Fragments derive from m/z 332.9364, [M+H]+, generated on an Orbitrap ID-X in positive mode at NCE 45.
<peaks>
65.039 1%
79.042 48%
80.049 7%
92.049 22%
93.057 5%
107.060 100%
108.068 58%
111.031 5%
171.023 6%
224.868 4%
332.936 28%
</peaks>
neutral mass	331.9289
formula	C10H9BrN2O2S2
fragments	108.068 C6H8N2+, 107.060 C6H7N2+, 79.042 C5H5N+
smiles	c1cc(Br)sc1S(=O)(=O)NCc1cccnc1
